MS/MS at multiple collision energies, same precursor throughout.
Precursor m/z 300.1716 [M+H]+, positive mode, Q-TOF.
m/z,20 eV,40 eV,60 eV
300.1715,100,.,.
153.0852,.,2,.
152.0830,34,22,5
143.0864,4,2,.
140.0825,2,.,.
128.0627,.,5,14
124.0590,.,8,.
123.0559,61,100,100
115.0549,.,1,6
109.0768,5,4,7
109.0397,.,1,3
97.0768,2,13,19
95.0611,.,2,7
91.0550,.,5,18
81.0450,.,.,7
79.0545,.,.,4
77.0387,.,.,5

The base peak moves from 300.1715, C17H22N3O2+, at the lowest energy to 123.0559, C6H7N2O+, at the highest.
FORMULA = C17H21N3O2
SMILES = Cc1cc(C(=O)NCC2CCOC2c2ccccc2)n(C)n1
